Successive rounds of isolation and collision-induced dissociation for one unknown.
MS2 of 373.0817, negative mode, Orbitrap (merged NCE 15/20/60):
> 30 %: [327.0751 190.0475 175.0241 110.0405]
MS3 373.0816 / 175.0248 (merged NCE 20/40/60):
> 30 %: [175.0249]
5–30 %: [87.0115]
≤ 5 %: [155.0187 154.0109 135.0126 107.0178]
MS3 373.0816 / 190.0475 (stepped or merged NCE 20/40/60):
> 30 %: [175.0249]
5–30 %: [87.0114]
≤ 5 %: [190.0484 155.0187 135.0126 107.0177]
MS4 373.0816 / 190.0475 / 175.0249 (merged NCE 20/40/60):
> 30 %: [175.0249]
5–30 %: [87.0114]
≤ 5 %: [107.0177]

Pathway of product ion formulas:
C16H13F4N2O4-, minus C9H9FNO3 gives C7H4F3NO-
Determine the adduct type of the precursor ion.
[M+HCOO]-
Anyone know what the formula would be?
C15H12F4N2O2
Candidate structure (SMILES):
COc1ccc(C(F)(F)F)cc1NC(=O)Nc1ccccc1F
